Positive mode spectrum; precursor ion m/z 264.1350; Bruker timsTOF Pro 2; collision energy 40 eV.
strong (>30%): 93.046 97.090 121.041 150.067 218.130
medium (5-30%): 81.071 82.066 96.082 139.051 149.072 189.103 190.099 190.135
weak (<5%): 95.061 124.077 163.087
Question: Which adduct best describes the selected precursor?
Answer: [M+H]+
Question: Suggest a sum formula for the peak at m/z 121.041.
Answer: C6H5N2O+
Question: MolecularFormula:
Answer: C13H17N3O3
Question: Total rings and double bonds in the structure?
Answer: 7
Question: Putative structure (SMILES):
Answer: Cc1ccc(C(=O)N2CCCC(C)(C(=O)O)C2)nn1
Question: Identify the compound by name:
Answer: 3-methyl-1-(6-methylpyridazine-3-carbonyl)piperidine-3-carboxylic acid
